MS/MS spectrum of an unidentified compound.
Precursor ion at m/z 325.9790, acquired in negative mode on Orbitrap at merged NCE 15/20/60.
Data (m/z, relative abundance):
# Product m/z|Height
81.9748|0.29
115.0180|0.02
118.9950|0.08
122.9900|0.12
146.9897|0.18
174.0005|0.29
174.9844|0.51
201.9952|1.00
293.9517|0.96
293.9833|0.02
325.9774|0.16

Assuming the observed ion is [M-H]-, M is 325.9790 + 1.0073 = 326.9863 Da.
Considering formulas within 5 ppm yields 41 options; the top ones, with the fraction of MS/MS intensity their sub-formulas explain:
C14H6N3O3PS -1.4 ppm, 72%
C15H6ClN3O2S -2.0 ppm, 72%
C12H9NO6S2 -2.6 ppm, 100%
C7H8Cl2FN7OS -2.9 ppm, 100%
Parsimony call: C12H9NO6S2 (-2.6 ppm, RDBE 9) beats C7H8Cl2FN7OS, which covers the fragments equally but needs more heteroatom kinds.
Explaining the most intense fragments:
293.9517 C11H4NO5S2-, loss of methanol (CH4O)
201.9952 C10H4NO2S-, loss of C2H4O4S
174.0005 C9H4NOS-, loss of C3H4O5S
146.9897 C8H3OS-, loss of C4H5NO5S
118.9950 C7H3S-, loss of C5H5NO6S
Confirmed: COC(=O)C1=C(O)c2sc(-c3ccco3)cc2S(=O)(=O)N1 (C12H9NO6S2).
